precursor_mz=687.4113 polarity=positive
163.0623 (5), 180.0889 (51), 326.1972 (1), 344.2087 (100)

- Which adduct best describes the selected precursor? [2M+H]+
- Computed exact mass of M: 343.2008
- Molecular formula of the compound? C18H25N5O2
- Contained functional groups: amide
- Structure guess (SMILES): O=C(NCCc1nnc2c(=O)[nH]ccn12)C1CCC2CCCCC2C1
- Instrument: Bruker timsTOF Pro 2
- Collision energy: stepped 20/40/60 eV
- Collision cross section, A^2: 258.3
